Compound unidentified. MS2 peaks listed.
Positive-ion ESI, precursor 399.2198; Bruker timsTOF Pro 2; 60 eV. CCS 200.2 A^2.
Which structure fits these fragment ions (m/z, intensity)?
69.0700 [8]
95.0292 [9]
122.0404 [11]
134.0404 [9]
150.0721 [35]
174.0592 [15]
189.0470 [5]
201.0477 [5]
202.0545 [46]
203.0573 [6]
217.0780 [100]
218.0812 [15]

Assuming [M+H]+, subtracting the adduct gives 399.2198 - 1.0073 = 398.2125 Da for the neutral.
For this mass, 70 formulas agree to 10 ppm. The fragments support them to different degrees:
C13H29F2N8O2P +1.5 ppm, 75%
C22H27FN4O2 +1.8 ppm, 100%
C15H35N4O4PS +2.2 ppm, 85%
C17H28ClFN8 +4.0 ppm, 92%
C15H24F2N10O +5.7 ppm, 90%
C22H27FN4O2 accounts for the largest share of fragment intensity and is selected (+1.8 ppm, RDBE 11).
Key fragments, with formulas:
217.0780 C12H10FN2O+, loss of C10H18N2O
202.0545 C11H7FN2O+, loss of C11H21N2O
201.0477 C11H6FN2O+, loss of C11H22N2O
189.0470 C10H6FN2O+, loss of C12H22N2O
174.0592 C10H7FN2+, loss of C12H21N2O2
95.0292 C6H4F+, loss of C16H24N4O2
69.0700 C5H9+, loss of C17H19FN4O2
Record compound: 1-cyclopentanecarbonyl-4-[5-ethyl-1-(4-fluorophenyl)-1H-pyrazole-4-carbonyl]piperazine [C22H27FN4O2] C1CN(C(=O)C2CCCC2)CCN1C(=O)c1cnn(-c2ccc(F)cc2)c1CC
